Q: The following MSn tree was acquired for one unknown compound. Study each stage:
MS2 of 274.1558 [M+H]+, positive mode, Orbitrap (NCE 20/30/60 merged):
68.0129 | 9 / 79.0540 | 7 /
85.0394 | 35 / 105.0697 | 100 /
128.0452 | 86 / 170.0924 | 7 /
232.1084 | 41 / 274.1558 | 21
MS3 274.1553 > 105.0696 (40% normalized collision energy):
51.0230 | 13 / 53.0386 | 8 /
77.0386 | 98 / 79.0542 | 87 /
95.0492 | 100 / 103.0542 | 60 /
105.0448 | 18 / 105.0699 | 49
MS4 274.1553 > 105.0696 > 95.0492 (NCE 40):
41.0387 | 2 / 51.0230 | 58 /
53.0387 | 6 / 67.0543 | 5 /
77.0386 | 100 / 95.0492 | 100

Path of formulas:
C15H20N3O2+ -(C7H11N3O2)-> C8H9+
Q: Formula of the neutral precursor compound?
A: C15H19N3O2
Q: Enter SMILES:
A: CC(Nc1cc(=O)n(C(C)C)c(=O)[nH]1)c1ccccc1
Q: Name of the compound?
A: Mavacamten
